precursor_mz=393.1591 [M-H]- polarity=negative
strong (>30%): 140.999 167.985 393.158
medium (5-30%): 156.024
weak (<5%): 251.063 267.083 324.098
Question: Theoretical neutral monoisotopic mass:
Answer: 394.1659
Question: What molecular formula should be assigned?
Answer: C20H27ClN2O4
Question: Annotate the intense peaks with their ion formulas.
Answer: 324.098 C16H19ClNO4-; 167.985 C7H3ClNO2-
Question: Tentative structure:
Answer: COc1ccc(NC(=O)CC2(CC(=O)N3CCOCC3)CCCC2)cc1Cl
Question: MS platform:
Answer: Bruker timsTOF Pro 2
Question: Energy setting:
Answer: 20/40/60 eV combined
Question: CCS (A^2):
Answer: 219.8
